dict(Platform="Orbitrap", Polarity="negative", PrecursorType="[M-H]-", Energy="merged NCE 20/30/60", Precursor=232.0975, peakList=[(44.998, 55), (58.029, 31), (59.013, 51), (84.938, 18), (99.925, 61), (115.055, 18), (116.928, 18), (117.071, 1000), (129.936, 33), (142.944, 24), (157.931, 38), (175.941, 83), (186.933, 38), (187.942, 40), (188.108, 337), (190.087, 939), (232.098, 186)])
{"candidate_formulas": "C11H17F2NS (-0.9 ppm), C13H15NO3 (-1.8 ppm), C8H16ClN5O (+1.9 ppm), C6H15N7OS (-4.7 ppm); 7 CHNOPSFCl formulas within 5 ppm", "formula": "C13H15NO3", "fragments": "190.087 C11H12NO2-, 188.108 C12H14NO-, 117.071 C9H9-", "smiles": "CC(=O)N1CCc2ccccc2C1CC(=O)O"}
